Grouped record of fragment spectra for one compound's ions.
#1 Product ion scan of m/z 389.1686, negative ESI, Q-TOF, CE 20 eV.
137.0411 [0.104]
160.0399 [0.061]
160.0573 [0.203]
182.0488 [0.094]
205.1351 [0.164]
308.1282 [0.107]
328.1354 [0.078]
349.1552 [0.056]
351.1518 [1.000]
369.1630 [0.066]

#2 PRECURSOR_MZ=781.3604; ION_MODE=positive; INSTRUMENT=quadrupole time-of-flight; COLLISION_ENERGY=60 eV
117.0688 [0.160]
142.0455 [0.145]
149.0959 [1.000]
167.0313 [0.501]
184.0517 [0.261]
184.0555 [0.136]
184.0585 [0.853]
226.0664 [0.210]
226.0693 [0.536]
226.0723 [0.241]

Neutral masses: 390.1759 from 389.1686 as [M-H]-; 390.1766 from 781.3604 as [2M+H]+.
formula	C21H24F2N2O3
fragments	from the [2M+H]+ precursor, 149.0959 C10H13O+, 117.0688 C9H9+
smiles	COCC(C)(NC(=O)CC(NC(C)=O)c1c(F)cccc1F)c1ccccc1
